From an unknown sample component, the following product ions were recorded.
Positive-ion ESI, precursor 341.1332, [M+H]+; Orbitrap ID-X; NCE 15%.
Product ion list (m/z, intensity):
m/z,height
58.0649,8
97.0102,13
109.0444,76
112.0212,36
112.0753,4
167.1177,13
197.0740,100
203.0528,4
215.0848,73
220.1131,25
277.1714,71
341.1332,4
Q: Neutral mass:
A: 340.1257
Q: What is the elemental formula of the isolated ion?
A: C16H22FN2O3S+
Q: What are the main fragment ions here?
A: 215.0848 C9H15N2O2S+, 197.0740 C9H13N2OS+, 109.0444 C7H6F+
Q: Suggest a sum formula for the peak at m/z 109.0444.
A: C7H6F+
Q: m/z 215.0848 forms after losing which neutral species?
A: C7H7FO
Q: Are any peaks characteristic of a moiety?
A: 109.0444 = fluorobenzyl
Q: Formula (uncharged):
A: C16H21FN2O3S
Q: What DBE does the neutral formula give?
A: 7
Q: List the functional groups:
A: amide, sulfonamide, benzene ring, piperidine, aryl fluoride
Q: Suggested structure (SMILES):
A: O=C(NC1CC1)C1CCN(S(=O)(=O)Cc2ccc(F)cc2)CC1
